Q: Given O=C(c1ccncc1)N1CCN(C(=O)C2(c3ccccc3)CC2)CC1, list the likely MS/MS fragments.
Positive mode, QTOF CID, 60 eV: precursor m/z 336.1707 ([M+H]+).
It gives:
{"mz": [79.0421, 80.0499, 91.0546, 94.0656, 115.0546, 117.0703, 121.0766],
 "h": [100, 60, 43, 30, 97, 85, 28]}
